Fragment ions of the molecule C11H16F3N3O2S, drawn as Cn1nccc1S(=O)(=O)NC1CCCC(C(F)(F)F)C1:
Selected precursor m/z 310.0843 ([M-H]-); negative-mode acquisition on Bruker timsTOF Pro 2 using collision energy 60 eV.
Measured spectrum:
	63.9635;15
	68.9966;6
	77.9664;100
	81.0341;13
	81.0467;50
	82.0177;8
	96.0576;4
	145.0084;22
	160.0186;44
CCS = 161.7
